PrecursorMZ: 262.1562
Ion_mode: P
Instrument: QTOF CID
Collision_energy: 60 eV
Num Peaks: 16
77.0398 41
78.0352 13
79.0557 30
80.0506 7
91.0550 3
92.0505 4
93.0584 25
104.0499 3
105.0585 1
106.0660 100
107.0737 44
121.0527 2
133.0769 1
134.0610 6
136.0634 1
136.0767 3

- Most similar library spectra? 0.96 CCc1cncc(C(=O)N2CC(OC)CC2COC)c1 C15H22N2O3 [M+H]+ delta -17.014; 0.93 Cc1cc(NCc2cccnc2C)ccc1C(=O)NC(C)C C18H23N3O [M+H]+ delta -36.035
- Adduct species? [M+H]+
- Calculate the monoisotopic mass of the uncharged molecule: 261.1477
- Candidate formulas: C11H20FN3O3 (+0.2 ppm), C12H24NO3P (-1.7 ppm), C14H19N3O2 (+4.6 ppm), C9H20ClN7 (+7.9 ppm), C11H23N3O2S (-8.3 ppm); 9 CHNOPSFCl formulas within 10 ppm
- Molecular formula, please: C14H19N3O2
- Which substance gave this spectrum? 3-ethyl-4-(5-ethylpyridine-3-carbonyl)piperazin-2-one
- Putative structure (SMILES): n1cc(CC)cc(C(=O)N2CCNC(=O)C2CC)c1
